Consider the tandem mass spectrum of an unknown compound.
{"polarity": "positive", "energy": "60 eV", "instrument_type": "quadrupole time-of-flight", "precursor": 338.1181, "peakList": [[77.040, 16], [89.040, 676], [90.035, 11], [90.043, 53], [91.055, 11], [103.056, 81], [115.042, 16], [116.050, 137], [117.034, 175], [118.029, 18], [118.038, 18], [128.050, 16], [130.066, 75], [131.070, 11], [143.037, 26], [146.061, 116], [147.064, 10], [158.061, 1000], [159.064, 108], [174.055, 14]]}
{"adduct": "[M+H]+", "formula": "C15H19N3O4S", "groups": "amide, sulfonamide, benzene ring", "smiles": "Cc1nc(-c2ccc(S(=O)(=O)N(C)CC(=O)N(C)C)cc2)co1", "name": "N,N-dimethyl-2-[N-methyl-4-(2-methyl-1,3-oxazol-4-yl)benzenesulfonamido]acetamide"}
